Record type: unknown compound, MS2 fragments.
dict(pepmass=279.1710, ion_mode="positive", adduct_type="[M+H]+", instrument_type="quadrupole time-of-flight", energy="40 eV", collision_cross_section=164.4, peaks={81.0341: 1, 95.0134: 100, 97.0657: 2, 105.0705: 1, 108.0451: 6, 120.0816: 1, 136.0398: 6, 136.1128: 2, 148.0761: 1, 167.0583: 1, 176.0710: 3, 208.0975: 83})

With [M+H]+ as the ion type, we get M = 279.1710 - 1.0073 = 278.1637.
13 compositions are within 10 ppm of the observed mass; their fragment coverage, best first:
C15H22N2O3 +2.4 ppm, 100%
C8H22N8OS 0.0 ppm, 95%
C10H23ClN6O +5.5 ppm, 94%
Fragment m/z 136.1128 (C9H14N+) is derivable from C15H22N2O3 only; C8H22N8OS lacks the atoms for it.
Formula C15H22N2O3 matches the most product ion signal (+2.4 ppm, 6 rings plus double bonds).
Identify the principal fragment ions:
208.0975 C11H14NO3+, loss of pyrrolidine (C4H9N)
136.0398 C7H6NO2+, loss of C8H17NO
108.0451 C6H6NO+, loss of C9H17NO2
95.0134 C5H3O2+, loss of C10H20N2O
Parts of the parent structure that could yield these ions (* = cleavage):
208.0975 *CC1CC(OC)CN1C(=O)c1ccoc1
95.0134 *C(=O)c1ccoc1
In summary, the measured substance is COC1CC(CN2CCCC2)N(C(=O)c2ccoc2)C1, of composition C15H22N2O3.
